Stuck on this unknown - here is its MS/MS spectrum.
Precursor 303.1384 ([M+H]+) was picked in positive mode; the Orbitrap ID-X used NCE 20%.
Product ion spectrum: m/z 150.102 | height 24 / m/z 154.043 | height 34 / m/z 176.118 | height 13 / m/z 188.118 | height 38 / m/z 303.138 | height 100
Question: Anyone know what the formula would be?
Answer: C14H18N6S
Question: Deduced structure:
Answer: Cc1cc(NC2CN(c3nnc(C)s3)C2)nc(C2CC2)n1
